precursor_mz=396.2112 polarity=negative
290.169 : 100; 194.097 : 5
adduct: [M-H]-
candidate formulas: C23H31N3OS (-0.8 ppm), C15H35N5O3S2 (+0.9 ppm), C18H26F3N7 (-4.3 ppm), C23H28FN3O2 (+4.8 ppm); 29 CHNOPSFCl formulas within 5 ppm
formula: C23H31N3OS
fragments: 290.169 C16H24N3S-; 194.097 C14H12N-
smiles: CN(C)C1CCCCC1NC(=S)NC(c1ccccc1)C(O)c1ccccc1
instrument: Orbitrap ID-X
collision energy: NCE 20%
